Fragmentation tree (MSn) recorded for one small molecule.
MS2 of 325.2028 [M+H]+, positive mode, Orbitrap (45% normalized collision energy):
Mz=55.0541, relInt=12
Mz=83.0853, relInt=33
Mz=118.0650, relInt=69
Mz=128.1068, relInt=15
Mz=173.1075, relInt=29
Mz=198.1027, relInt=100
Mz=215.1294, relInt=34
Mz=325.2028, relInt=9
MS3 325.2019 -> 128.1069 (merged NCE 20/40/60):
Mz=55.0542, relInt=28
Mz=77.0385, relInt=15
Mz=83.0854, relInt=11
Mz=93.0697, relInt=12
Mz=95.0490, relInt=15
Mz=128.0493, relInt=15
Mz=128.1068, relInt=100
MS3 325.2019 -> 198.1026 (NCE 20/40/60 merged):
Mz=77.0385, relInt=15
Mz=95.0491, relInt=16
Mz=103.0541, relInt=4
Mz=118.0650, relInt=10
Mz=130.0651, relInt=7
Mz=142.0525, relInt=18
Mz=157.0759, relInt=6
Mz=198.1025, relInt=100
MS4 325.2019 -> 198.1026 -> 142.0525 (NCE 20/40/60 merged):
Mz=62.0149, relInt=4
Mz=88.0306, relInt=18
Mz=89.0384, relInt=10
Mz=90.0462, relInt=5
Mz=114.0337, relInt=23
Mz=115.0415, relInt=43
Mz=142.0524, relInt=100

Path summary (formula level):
C19H25N4O+ -(C12H11N3)-> C7H14NO+
C19H25N4O+ -(C7H13NO)-> C12H12N3+
1. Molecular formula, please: C19H24N4O
2. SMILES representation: Cc1nn(-c2ccccc2)c(C)c1C=NNC(=O)C1CCCCC1
